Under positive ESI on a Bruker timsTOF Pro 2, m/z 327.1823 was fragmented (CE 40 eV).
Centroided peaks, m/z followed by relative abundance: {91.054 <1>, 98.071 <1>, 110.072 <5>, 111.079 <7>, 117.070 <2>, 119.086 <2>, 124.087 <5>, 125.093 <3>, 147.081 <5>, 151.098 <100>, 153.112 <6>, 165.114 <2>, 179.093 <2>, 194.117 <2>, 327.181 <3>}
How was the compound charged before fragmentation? [M+H]+
Formula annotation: C18H22N4O2
Structure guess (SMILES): CCc1nnc2n1CCN(C(=O)COc1ccc3c(c1)CCC3)C2
